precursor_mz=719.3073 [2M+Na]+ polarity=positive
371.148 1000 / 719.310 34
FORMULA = C20H20N4O2
FRAGMENTS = 371.148 C20H20N4NaO2+
INSTRUMENT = Bruker timsTOF Pro 2
COLLISION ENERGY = 20 eV
CCS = 266.5
